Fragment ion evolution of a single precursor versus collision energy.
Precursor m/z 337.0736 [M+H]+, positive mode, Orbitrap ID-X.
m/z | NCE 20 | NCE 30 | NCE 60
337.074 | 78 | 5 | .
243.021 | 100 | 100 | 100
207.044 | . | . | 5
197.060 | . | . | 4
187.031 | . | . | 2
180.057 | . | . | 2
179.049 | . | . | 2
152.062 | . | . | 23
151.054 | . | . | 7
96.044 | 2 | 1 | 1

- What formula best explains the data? C19H13ClN2O2
- Any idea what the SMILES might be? O=C(Nc1ccncc1)c1ccccc1C(=O)c1ccc(Cl)cc1
